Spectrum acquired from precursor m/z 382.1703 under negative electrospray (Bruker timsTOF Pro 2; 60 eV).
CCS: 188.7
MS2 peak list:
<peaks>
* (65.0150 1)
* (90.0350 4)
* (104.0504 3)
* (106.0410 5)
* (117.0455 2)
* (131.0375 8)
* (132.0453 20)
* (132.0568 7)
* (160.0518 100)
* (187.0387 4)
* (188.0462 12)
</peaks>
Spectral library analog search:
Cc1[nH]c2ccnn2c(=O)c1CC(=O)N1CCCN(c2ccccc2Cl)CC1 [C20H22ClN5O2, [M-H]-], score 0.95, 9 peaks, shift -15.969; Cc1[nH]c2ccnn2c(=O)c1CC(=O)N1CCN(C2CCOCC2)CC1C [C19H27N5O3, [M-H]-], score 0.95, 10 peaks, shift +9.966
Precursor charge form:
[M-H]-
Candidate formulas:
C11H25N7O8 (+2.9 ppm), C20H22FN5O2 (+4.8 ppm), C11H26ClN9O4 (-5.4 ppm); 62 CHNOPSFCl formulas within 10 ppm
Proposed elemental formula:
C20H22FN5O2
Give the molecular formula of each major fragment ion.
188.0462 C9H6N3O2-, 187.0387 C9H5N3O2-, 160.0518 C8H6N3O-, 132.0568 C7H6N3-, 106.0410 C5H4N3-
Assigned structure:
Cc1[nH]c2ccnn2c(=O)c1CC(=O)N1CCN(c2ccccc2F)CC1C
